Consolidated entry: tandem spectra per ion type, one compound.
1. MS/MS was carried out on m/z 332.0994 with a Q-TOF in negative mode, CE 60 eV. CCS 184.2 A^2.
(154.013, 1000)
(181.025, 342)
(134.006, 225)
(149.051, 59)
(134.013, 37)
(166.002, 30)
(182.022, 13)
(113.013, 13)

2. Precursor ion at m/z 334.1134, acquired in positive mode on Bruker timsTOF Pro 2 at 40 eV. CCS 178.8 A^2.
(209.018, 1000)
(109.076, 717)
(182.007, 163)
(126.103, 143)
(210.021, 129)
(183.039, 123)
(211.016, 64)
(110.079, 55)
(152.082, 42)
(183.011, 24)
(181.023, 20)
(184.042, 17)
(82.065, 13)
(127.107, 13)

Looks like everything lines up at 333.1067 from 332.0994 as [M-H]-, 333.1061 from 334.1134 as [M+H]+ neutral.
Question: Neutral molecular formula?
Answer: C15H16FN5OS
Question: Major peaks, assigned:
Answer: from the [M-H]- precursor, 181.025 C8H6FN2S-, 154.013 C7H5FNS-, 134.006 C7H4NS-
Question: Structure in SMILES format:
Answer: c1cn(C)nc1CCNC(=O)Nc1nc2cc(F)c(C)cc2s1
